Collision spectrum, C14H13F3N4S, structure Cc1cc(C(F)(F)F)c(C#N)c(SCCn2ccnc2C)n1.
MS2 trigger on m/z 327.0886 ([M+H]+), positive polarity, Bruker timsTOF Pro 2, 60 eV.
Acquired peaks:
219.021 | 675 <C8H6F3N2S+>
205.024 | 472 <C10H6FN2S+>
199.014 | 299 <C8H5F2N2S+>
187.048 | 1000 <C8H6F3N2+>
185.033 | 324 <C8H4F3N2+>
165.027 | 607 <C8H3F2N2+>
155.042 | 291
137.051 | 343
